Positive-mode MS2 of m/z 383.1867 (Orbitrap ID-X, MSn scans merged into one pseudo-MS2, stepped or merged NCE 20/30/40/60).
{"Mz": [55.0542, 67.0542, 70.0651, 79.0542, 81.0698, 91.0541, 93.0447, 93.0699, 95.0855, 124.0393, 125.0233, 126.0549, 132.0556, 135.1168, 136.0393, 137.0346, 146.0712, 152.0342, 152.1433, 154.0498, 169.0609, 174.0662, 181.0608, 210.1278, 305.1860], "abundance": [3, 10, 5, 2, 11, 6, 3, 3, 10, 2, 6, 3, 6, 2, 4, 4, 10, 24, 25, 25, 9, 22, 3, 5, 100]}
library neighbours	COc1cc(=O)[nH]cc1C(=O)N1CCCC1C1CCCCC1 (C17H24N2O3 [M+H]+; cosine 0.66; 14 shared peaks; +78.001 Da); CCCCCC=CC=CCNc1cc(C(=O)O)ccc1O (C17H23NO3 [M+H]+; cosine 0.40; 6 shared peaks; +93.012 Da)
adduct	[M+H-H2O]+
candidate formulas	C15H26FN8O2P (-0.1 ppm), C24H24N4O2 (+0.2 ppm), C17H34Cl2N2O4 (+1.1 ppm), C12H28N6O9 (-4.5 ppm); 51 CHNOPSFCl formulas within 5 ppm
formula	C24H24N4O2
diagnostic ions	91.0541 = benzyl/tropylium
smiles	O=C(CCc1nc2ncccc2[nH]1)N(Cc1ccccc1)CC(O)c1ccccc1
